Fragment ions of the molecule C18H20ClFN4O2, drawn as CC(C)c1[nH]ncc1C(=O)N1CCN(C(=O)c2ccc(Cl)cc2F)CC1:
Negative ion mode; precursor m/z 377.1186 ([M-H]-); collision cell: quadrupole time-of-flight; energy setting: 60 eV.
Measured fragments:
{"ions": [[128.992, 999, "C6H3ClF-"], [108.985, 838, "C6H2Cl-"], [109.077, 201, "C6H9N2-"], [93.045, 88, "C5H5N2-"], [122.048, 82], [121.041, 73, "C6H5N2O-"], [162.067, 55, "C8H8N3O-"], [205.109, 50, "C10H13N4O-"], [135.057, 40, "C7H7N2O-"], [108.033, 38], [176.083, 31, "C9H10N3O-"], [136.064, 28], [178.005, 26], [95.061, 24, "C5H7N2-"], [148.052, 22, "C7H6N3O-"]]}
